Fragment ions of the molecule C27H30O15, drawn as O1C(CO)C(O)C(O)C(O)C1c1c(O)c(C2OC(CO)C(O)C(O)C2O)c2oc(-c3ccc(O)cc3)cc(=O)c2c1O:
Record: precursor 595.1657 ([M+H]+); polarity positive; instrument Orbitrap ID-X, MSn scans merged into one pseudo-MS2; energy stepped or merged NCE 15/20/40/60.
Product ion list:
121.0283|76,294.0535|31,295.0612|100,307.0615|41,321.0768|32,325.0716|69,337.0715|30,457.1140|49
